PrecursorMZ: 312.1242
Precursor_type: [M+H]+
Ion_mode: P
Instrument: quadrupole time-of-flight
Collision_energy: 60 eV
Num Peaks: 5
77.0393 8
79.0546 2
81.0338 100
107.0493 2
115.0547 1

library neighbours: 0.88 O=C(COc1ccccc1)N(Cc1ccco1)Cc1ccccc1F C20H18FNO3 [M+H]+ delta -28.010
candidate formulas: C10H19ClFN5O3 (+2.8 ppm), C18H17NO4 (+3.7 ppm), C8H15F2N7O4 (+5.0 ppm), C12H18N5O3P (+7.1 ppm); 39 CHNOPSFCl formulas within 10 ppm
formula: C18H17NO4
groups: amide, benzene ring, furan
smiles: O=C(COc1ccccc1)N(Cc1ccco1)Cc1ccco1
